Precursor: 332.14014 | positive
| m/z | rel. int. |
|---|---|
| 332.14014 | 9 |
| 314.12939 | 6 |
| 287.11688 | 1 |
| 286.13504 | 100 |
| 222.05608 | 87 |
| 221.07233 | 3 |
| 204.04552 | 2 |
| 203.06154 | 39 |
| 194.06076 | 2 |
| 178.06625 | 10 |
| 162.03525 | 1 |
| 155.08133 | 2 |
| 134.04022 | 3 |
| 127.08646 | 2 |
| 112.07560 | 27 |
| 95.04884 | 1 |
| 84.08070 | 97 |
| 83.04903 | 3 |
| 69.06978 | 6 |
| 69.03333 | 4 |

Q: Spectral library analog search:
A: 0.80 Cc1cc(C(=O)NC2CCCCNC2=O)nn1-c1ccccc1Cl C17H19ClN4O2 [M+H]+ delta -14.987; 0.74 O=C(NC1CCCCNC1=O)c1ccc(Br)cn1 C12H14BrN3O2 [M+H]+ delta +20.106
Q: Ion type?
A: [M+H]+
Q: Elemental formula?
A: C17H18FN3O3
Q: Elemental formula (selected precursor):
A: C17H19FN3O3+
Q: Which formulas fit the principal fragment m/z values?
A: 286.13504 C16H17FN3O+; 203.06154 C11H8FN2O+; 84.08070 C5H10N+
Q: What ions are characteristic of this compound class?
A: 84.08070 = tetrahydropyridinium (piperidine type)
Q: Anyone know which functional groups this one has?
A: amide; lactam; benzene ring; aryl fluoride
Q: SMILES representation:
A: Cc1oc(-c2ccccc2F)nc1C(=O)NC1C(=O)NCCC1C
Q: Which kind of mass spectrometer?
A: Orbitrap ID-X
Q: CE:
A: NCE 30%
